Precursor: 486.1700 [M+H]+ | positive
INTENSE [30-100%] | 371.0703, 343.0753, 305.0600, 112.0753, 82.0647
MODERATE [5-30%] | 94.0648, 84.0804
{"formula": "C24H25ClFN5O3", "class": "Diazanaphthalenes / Benzodiazines", "smiles": "CN(C)CC=CC(=O)Nc1cc2c(Nc3ccc(F)c(Cl)c3)ncnc2cc1OC1CCOC1", "name": "Afatinib", "instrument": "Orbitrap ID-X", "collision_energy": "45% (normalized)"}
